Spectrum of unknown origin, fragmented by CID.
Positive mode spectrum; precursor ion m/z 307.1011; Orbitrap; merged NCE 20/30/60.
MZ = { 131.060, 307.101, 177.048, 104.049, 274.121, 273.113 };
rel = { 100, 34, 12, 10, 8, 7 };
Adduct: [M+H]+
Formula: C17H14N4S
Smiles: Cc1nc(SCc2nc3ccccc3[nH]2)c2ccccc2n1
